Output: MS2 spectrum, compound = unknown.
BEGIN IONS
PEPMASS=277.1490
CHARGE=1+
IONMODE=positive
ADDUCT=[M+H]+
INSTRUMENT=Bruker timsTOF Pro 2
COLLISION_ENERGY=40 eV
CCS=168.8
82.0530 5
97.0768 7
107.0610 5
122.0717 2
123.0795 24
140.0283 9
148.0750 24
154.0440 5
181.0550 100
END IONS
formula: C14H20N4S
smiles: Cc1cc2nnc(SC3CCCC3(C)C)n2c(C)n1
